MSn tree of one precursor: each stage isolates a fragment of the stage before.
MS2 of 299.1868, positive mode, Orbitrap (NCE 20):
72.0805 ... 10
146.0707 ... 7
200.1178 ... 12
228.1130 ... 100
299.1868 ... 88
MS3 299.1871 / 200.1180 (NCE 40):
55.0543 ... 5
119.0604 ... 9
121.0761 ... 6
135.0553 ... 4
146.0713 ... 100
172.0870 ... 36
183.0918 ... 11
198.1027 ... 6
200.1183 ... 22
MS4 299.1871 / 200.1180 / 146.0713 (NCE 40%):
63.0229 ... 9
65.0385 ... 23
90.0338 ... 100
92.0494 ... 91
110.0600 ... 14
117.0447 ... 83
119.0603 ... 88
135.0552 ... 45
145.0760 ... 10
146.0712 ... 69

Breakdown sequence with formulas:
C17H23N4O+, minus C5H9NO gives C12H14N3+, minus C4H6 gives C8H8N3+
Determine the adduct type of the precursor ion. [M+H]+. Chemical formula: C17H22N4O. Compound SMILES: C1CC(C(=O)N2CCCC2)CCN1c1nc(C)ccc1C#N.
